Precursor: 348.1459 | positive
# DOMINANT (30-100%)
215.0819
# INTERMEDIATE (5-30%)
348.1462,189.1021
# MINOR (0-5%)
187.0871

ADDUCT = [M+H]+
NEUTRAL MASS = 347.1382
FORMULA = C19H17N5O2
PRECURSOR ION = C19H18N5O2+
FRAGMENTS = 215.0819 C12H11N2O2+; 189.1021 C11H13N2O+
SMILES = COc1ccccc1-c1nn(C)cc1C(=O)Nc1cccc2cn[nH]c12
INSTRUMENT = Bruker timsTOF Pro 2
COLLISION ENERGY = 20 eV
CCS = 189.8
